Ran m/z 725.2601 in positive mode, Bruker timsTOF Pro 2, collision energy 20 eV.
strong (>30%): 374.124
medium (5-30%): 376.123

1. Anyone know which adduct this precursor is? [2M+Na]+
2. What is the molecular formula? C17H22ClN3O3
